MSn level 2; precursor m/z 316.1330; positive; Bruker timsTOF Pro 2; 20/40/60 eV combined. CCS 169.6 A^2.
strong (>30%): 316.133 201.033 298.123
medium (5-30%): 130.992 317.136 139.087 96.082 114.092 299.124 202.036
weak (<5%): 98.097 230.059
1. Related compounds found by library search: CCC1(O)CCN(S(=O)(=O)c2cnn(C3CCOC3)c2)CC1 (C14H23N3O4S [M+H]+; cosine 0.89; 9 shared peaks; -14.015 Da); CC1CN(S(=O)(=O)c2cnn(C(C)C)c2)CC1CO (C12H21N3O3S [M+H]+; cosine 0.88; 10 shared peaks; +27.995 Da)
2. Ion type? [M+H]+
3. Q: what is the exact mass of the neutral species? 315.1253
4. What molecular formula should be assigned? C13H21N3O4S
5. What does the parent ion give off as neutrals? H2O (water) to 298.123
6. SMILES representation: CC1CN(S(=O)(=O)c2cnn(C3CCOC3)c2)CC1CO
